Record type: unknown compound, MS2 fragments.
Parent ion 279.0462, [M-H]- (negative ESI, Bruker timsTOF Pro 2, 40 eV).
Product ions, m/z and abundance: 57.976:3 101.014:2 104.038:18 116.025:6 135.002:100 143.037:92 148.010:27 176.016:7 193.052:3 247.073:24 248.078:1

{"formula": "C13H8N6S", "smiles": "N#Cc1ccc(Sc2nnc(-c3ccncc3)[nH]2)nc1"}
